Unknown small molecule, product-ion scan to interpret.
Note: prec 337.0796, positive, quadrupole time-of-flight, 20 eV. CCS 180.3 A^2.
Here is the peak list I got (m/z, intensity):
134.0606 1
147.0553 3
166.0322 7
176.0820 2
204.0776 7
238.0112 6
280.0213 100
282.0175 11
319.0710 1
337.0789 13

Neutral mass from [M+H]+: 337.0796 - 1.0073 = 336.0723 Da.
Taking C14H16N4O2S2 from the 111 candidates at 10 ppm (+2.5 ppm error, RDBE 9).
Proposed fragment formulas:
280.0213 C11H10N3O2S2+, loss of C3H7N
238.0112 C9H8N3OS2+, loss of C5H9NO
Pieces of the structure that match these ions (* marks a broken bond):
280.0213 *C(=O)CSc1nnc(Nc2ccccc2OC)s1
238.0112 *Sc1nnc(Nc2ccccc2OC)s1
Our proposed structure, COc1ccccc1Nc1nnc(SCC(=O)NC2CC2)s1, matches the formula C14H16N4O2S2.
